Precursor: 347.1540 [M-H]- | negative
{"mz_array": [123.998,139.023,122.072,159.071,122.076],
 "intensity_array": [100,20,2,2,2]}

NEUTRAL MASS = 348.1620
FORMULA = C17H24N4O2S
PRECURSOR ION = C17H23N4O2S-
GROUPS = alcohol; tertiary amine; thioether; benzene ring; pyrrolidine
SMILES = CCc1nc(C2CC(O)CN2CCOc2ccc(SC)cc2)n[nH]1
INSTRUMENT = Bruker timsTOF Pro 2
COLLISION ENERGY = 40 eV
CCS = 196.6
